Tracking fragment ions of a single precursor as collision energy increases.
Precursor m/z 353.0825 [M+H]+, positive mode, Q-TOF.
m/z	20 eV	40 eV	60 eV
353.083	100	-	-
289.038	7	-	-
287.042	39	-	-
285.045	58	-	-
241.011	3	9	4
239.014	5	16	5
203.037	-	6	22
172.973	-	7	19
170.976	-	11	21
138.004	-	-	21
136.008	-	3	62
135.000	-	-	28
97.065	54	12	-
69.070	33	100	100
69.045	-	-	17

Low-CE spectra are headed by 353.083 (C17H19Cl2N2O2+); high-CE spectra are headed by 69.070 (C5H9+).
Fragments	285.045 C14H15Cl2O2+; 239.014 C11H9Cl2N2+; 203.037 C11H8ClN2+; 170.976 C8H5Cl2+; 136.008 C8H5Cl+; 135.000 C8H4Cl+; 97.065 C6H9O+; 69.070 C5H9+
Formula	C17H18Cl2N2O2
Smiles	O=C(OC(Cn1ccnc1)c1ccc(Cl)cc1Cl)C1CCCC1
Name	1-(2,4-dichlorophenyl)-2-(1H-imidazol-1-yl)ethyl cyclopentanecarboxylate
